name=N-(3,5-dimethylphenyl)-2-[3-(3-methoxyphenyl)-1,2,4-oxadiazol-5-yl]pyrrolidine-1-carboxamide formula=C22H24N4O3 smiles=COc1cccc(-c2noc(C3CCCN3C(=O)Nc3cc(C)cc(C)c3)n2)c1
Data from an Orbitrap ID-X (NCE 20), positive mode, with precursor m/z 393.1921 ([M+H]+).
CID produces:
70.0649  1000 [C4H8N+]
175.0502  156 [C9H7N2O2+]
244.1080  204 [C13H14N3O2+]
246.1237  107 [C13H16N3O2+]
